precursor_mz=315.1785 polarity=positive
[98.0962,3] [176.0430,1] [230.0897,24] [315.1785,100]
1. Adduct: [M+H]+
2. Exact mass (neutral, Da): 314.1718
3. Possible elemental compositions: C15H21F3N4 (-1.9 ppm), C10H27N4O5P (-2.2 ppm), C14H25F3O4 (+2.3 ppm), C11H27ClN4O4 (-2.7 ppm), C10H24F2N6OS (+3.8 ppm); 14 CHNOPSFCl formulas within 5 ppm
4. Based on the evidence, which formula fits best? C15H21F3N4
5. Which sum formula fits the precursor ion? C15H22F3N4+
6. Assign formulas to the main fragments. 230.0897 C10H11F3N3+
7. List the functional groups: tertiary amine; piperidine; pyrimidine; trifluoromethyl
8. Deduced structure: FC(F)(F)c1ccnc(N2CCC(N3CCCCC3)CC2)n1
9. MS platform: Orbitrap ID-X
10. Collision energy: NCE 20%
